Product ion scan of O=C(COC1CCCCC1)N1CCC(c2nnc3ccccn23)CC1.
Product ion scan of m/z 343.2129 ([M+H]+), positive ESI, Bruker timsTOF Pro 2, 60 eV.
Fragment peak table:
[82.065, 41] C5H8N+, [93.045, 85], [95.061, 14], [96.081, 57] C6H10N+, [109.077, 15], [120.056, 75] C6H6N3+, [124.076, 37] C7H10NO+, [146.072, 19] C8H8N3+, [158.072, 27] C9H8N3+, [160.087, 16] C9H10N3+, [172.087, 16] C10H10N3+, [186.103, 56] C11H12N3+, [201.115, 17] C11H13N4+, [203.130, 100] C11H15N4+, [231.125, 23] C12H15N4O+, [243.124, 17] C13H15N4O+
Ion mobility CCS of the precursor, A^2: 181.4
